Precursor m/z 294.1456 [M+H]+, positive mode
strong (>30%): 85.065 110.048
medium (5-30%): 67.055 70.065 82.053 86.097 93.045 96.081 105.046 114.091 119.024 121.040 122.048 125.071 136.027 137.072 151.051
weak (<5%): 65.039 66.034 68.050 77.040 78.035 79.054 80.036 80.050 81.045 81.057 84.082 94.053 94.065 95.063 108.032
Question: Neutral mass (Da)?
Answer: 293.1376
Question: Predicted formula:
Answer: C14H19N3O4
Question: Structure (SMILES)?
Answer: COc1ccc(NC(=O)CN2CCCCC(O)C2=O)cn1
Question: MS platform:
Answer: Bruker timsTOF Pro 2
Question: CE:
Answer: 60 eV
Question: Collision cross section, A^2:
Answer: 171.4
